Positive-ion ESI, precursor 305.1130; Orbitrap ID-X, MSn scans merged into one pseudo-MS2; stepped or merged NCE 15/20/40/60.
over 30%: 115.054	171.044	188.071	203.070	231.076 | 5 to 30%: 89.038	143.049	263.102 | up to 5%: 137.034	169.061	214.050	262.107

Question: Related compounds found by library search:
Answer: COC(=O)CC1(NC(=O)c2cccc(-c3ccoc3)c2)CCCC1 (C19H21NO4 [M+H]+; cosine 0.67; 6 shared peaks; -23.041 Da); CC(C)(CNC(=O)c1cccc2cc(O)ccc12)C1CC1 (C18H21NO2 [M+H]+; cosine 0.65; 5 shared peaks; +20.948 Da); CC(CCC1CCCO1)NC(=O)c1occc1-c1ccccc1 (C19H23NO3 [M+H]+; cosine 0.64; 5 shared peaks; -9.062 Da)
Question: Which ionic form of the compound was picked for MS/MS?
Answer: [M+H]+
Question: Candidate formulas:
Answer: C15H16N2O5 (-0.7 ppm), C7H18ClFN6O4 (-1.6 ppm), C14H22FO2PS (-1.6 ppm), C21H14F2 (-2.1 ppm), C15H22ClFOS (-2.2 ppm); 21 CHNOPSFCl formulas within 5 ppm
Question: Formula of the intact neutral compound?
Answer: C15H16N2O5
Question: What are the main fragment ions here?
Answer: 231.076 C12H11N2O3+, 203.070 C12H11O3+, 188.071 C11H10NO2+, 171.044 C11H7O2+, 115.054 C9H7+
Question: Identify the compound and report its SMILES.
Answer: COC(=O)C1C2c3ccccc3OC1(C)NC(=O)N2C(C)=O
Question: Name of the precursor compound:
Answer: (Chimeric precursor selection)
